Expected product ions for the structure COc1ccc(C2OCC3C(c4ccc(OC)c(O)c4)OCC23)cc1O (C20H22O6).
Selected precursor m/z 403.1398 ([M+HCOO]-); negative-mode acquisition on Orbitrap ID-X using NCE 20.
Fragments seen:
44.998   1.000; 357.132   0.595
